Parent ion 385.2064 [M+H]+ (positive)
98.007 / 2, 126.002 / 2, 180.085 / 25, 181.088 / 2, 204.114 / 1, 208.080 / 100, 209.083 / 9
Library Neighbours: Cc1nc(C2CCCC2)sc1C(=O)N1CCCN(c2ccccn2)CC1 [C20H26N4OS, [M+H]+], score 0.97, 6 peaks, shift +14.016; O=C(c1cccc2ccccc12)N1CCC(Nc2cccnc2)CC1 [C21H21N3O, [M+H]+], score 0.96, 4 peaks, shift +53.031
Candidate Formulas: C13H30ClFN8S (+1.2 ppm), C16H23F3N8 (-1.7 ppm), C21H28N4OS (+1.9 ppm), C18H38ClO2PS (-7.1 ppm); 65 CHNOPSFCl formulas within 10 ppm
Formula: C21H28N4OS
Fragments: 208.080 C11H14NOS+; 180.085 C10H14NS+
Rdbe: 10
Smiles: Cc1nc(C2CCCCC2)sc1C(=O)N1CCC(Nc2ccccn2)CC1
Name: N-[1-(2-cyclohexyl-4-methyl-1,3-thiazole-5-carbonyl)piperidin-4-yl]pyridin-2-amine
Instrument: Bruker timsTOF Pro 2
Collision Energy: 40 eV
Ccs: 197.1
